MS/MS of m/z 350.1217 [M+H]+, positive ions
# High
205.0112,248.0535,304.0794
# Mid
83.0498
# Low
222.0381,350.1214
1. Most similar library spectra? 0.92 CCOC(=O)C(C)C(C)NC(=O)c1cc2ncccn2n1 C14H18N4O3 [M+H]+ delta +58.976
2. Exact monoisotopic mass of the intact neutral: 349.1137
3. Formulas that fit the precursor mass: C15H18F3NO5 (+2.1 ppm), C16H20ClN5S (+4.7 ppm), C15H19ClF3N3O (-7.0 ppm); 83 CHNOPSFCl formulas within 10 ppm
4. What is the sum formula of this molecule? C15H18F3NO5
5. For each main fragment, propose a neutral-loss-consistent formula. 304.0794 C13H13F3NO4+, 248.0535 C10H9F3NO3+, 222.0381 C8H7F3NO3+, 205.0112 C8H4F3O3+, 83.0498 C5H7O+
6. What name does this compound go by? ethyl 3-{[3-hydroxy-2-(trifluoromethoxy)phenyl]formamido}-2-methylbutanoate
7. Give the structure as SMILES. CC(C(=O)OCC)C(C)NC(=O)c1cccc(O)c1OC(F)(F)F
8. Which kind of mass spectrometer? Bruker timsTOF Pro 2
9. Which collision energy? 20 eV
10. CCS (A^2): 171.1
